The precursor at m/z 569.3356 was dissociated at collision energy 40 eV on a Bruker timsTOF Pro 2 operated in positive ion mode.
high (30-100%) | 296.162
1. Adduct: [2M+Na]+
2. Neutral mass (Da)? 273.1729
3. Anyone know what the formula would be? C17H23NO2
